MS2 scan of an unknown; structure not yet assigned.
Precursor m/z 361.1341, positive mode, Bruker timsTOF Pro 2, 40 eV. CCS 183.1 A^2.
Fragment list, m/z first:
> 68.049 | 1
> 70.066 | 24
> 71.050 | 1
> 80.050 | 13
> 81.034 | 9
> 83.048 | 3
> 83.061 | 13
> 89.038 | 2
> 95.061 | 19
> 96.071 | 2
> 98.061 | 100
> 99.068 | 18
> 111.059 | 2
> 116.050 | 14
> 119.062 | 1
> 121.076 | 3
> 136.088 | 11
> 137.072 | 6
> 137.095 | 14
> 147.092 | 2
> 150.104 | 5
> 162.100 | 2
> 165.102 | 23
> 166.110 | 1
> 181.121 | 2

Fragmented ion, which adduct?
[M+H]+
Key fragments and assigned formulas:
165.102 C9H13N2O+, 98.061 C5H8NO+, 70.066 C4H8N+
Chemical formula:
C17H20N4O3S
Annotated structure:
Cc1ccc(C#N)cc1S(=O)(=O)NC1CCCOC1c1cnn(C)c1
